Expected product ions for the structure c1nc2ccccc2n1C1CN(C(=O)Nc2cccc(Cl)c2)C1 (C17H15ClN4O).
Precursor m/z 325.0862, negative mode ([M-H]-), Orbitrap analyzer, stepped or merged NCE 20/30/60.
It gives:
41.9980 60
117.0452 999
126.0109 26
151.9900 38
181.0166 73
325.0858 533
